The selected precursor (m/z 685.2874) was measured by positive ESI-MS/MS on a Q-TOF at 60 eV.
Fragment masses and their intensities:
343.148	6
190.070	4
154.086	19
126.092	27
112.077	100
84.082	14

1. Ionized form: [2M+H]+
2. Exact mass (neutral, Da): 342.1402
3. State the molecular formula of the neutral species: C19H22N2O2S
4. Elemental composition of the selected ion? C38H45N4O4S2+
5. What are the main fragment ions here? 154.086 C8H12NO2+; 126.092 C7H12NO+; 112.077 C6H10NO+
6. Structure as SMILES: CC(=O)N1CCC(C(=O)Nc2cccc(-c3sccc3C)c2)CC1
